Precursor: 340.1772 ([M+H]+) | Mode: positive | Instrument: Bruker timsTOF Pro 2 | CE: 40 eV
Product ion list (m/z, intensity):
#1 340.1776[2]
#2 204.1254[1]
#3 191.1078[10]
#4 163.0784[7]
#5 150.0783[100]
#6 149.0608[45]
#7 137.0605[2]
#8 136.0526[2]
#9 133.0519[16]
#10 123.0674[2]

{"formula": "C18H21N5O2", "groups": "aniline nitrogen; benzene ring; pyrazole; pyrimidine", "smiles": "Cn1cc2c(NCC(C)(C)c3ccc4c(c3)OCCO4)ncnc2n1"}
